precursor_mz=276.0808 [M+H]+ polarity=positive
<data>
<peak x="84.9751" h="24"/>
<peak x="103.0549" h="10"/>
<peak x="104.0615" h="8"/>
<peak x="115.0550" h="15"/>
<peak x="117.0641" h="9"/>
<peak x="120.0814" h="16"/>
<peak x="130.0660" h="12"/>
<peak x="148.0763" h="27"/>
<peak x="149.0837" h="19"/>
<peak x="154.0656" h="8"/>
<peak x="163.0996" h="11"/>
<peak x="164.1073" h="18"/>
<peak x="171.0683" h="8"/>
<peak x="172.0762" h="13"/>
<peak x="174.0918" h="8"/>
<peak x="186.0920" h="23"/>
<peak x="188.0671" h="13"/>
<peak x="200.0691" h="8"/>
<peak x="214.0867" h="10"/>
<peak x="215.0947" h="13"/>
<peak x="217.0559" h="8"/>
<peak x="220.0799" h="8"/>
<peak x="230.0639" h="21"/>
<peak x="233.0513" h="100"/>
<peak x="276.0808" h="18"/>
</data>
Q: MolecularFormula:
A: C13H13N3O2S
Q: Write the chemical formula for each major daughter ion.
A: 164.1073 C10H14NO+, 149.0837 C9H11NO+, 148.0763 C9H10NO+
Q: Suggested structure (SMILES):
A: COc1ccc2c(c1NC(=O)c1csnn1)CCC2
Q: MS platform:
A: Bruker timsTOF Pro 2
Q: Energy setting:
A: stepped 20/40/60 eV
Q: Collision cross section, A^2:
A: 159.0
